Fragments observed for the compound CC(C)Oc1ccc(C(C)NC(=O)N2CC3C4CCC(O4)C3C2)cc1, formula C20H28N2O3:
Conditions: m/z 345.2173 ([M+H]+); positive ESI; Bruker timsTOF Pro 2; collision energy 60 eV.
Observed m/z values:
# TALL (above 30% of base peak)
121.0652	103.0546	77.0393
# MEDIUM (5-30%)
93.0705	91.0549	79.0550	95.0862
# SHORT (below 5%)
140.1072
CCS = 192.4
